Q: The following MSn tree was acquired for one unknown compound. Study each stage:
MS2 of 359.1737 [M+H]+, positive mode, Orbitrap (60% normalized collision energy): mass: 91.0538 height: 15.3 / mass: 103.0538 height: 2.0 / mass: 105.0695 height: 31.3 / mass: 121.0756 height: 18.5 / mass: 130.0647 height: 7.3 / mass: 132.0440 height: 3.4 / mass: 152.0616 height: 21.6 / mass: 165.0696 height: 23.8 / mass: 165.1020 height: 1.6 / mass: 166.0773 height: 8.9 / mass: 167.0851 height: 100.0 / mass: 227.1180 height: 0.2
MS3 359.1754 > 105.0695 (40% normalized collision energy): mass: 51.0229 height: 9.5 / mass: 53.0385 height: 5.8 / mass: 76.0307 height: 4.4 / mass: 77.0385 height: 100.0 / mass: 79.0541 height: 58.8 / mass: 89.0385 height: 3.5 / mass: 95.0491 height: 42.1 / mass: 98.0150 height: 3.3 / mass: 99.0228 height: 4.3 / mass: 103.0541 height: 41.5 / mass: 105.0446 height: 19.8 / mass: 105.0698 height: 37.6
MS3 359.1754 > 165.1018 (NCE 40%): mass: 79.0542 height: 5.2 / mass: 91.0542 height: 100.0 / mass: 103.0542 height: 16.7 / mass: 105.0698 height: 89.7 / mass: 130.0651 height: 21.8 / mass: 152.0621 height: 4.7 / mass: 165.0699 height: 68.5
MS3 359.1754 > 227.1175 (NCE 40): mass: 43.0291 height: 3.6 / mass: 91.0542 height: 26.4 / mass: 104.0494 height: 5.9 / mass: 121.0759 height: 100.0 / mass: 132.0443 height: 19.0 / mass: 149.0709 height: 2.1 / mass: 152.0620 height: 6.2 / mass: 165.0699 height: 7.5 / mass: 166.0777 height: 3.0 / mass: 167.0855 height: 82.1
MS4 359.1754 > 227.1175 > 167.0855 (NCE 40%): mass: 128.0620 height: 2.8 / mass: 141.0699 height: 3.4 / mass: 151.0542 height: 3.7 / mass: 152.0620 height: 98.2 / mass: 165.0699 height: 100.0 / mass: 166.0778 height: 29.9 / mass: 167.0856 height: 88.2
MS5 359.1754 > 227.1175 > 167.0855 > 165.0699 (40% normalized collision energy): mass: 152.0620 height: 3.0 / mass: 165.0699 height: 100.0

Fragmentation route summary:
C23H23N2O2+ -(C15H14N2O2)-> C8H9+
C23H23N2O2+ -(C14H10O)-> C9H13N2O+
C23H23N2O2+ -(C9H8O)-> C14H15N2O+ -(CH4N2O)-> C13H11+ -(H2)-> C13H9+
formula: C23H22N2O2
class: Benzene and substituted derivatives / Diphenylmethanes
smiles: O=C(CCc1ccccc1)NNC(=O)C(c1ccccc1)c1ccccc1
